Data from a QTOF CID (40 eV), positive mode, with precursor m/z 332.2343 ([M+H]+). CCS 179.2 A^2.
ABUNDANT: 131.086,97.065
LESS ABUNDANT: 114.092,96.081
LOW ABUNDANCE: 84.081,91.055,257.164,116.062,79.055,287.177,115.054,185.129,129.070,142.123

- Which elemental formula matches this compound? C19H29N3O2
- SMILES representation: c12ccc(CNC(=O)NCC3(N(C)C)CCOCC3)cc1CCC2
